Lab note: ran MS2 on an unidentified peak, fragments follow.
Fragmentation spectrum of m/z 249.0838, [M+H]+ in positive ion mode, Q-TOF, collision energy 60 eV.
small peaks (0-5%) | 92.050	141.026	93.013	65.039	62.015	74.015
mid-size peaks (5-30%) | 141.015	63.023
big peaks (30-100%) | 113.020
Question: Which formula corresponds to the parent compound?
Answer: C13H10F2N2O
Question: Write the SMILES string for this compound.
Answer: O=C(NCc1ccccn1)c1ccc(F)cc1F
Question: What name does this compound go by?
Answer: 2,4-difluoro-N-[(pyridin-2-yl)methyl]benzamide
